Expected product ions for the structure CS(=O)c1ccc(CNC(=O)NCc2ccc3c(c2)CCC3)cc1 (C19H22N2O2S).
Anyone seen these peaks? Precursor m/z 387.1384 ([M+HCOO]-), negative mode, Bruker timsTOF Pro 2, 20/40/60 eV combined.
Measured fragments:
341.133 (100, C19H21N2O2S-), 326.110 (14, C18H18N2O2S-), 152.017 (12, C7H6NOS-), 150.000 (4, C7H4NOS-), 138.018 (3), 138.014 (7, C7H6OS-), 123.999 (4, C6H4OS-), 120.046 (5)
